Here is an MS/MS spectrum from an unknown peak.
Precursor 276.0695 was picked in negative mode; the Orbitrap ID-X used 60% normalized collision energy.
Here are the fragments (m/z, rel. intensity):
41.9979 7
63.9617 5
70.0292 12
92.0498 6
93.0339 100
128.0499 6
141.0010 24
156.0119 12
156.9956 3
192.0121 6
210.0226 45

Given [M-H]-, one obtains M = 276.0695 + 1.0073 = 277.0768 Da.
14 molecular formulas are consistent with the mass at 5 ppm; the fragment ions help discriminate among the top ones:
C14H15NO3S -1.8 ppm, 100%
C8H16N5O2PS +2.0 ppm, 79%
C12H9F2N5O -2.7 ppm, 83%
C7H12FN7O2S +3.8 ppm, 79%
C7H15N7OS2 -4.2 ppm, 78%
The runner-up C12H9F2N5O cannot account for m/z 141.0010, which C14H15NO3S explains as C6H5O2S-.
Fragment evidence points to C14H15NO3S; deviation -1.8 ppm, 8 rings plus double bonds.
So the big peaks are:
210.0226 C9H8NO3S-, loss of C5H6
192.0121 C9H6NO2S-, loss of C5H8O
156.0119 C6H6NO2S-, loss of C8H8O
141.0010 C6H5O2S-, loss of C8H9NO
93.0339 C6H5O-, loss of C8H9NO2S
92.0498 C6H6N-, loss of C8H8O3S
70.0292 C3H4NO-, loss of C11H10O2S
63.9617 O2S-, loss of C14H14NO
41.9979 CNO-, loss of C13H14O2S; cyanate
Substructure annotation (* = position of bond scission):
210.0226 *CC(*)C(=O)NS(=O)(=O)c1ccccc1
156.0119 *NS(=O)(=O)c1ccccc1
141.0010 *S(=O)(=O)c1ccccc1
Structure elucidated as O=C(NS(=O)(=O)c1ccccc1)C1CC2C=CC1C2; its formula is C14H15NO3S.
